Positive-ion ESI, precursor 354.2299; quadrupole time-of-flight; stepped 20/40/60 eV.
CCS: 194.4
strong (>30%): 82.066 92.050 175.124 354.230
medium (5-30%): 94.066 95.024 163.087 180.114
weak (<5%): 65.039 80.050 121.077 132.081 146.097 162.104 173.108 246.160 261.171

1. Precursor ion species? [M+H]+
2. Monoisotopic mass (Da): 353.2216
3. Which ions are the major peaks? 175.124 C11H15N2+; 95.024 C4H3N2O+; 94.066 C6H8N+; 92.050 C6H6N+; 82.066 C5H8N+
4. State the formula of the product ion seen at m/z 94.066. C6H8N+
5. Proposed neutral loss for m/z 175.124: C9H13N3O
6. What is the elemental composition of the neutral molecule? C20H27N5O
7. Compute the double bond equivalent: 10
8. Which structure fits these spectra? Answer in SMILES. O=C(NC1CCN(Cc2cccnc2)CC1)c1ccn(C2CCCC2)n1
